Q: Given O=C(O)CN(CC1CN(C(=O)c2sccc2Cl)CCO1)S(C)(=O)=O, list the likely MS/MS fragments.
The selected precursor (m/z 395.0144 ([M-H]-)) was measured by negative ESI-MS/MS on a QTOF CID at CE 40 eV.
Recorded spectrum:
63.962 [8] [O2S-];
74.025 [9] [C2H4NO2-];
78.985 [68] [CH3O2S-];
86.024 [21] [C3H4NO2-];
108.013 [25] [C2H6NO2S-];
116.957 [39] [C4H2ClS-];
232.098 [8];
317.037 [100] [C12H14ClN2O4S-]
